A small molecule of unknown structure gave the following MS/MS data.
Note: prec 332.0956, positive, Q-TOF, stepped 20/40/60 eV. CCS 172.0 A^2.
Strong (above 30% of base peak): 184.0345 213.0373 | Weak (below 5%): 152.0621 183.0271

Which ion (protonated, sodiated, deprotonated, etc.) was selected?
[M+H]+
Calculate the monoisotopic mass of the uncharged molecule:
331.0878
The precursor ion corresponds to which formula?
C17H18NO4S+
Give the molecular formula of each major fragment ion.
213.0373 C13H9OS+; 184.0345 C12H8S+
Give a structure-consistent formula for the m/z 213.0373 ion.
C13H9OS+
The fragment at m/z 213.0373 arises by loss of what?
C4H9NO3
So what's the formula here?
C17H17NO4S
Degree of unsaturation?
10
What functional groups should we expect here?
carboxylic acid; amide; alcohol; benzene ring
Which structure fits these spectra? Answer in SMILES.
CC(O)(CNC(=O)c1ccccc1Sc1ccccc1)C(=O)O
Compound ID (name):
2-hydroxy-2-methyl-3-{[2-(phenylsulfanyl)phenyl]formamido}propanoic acid
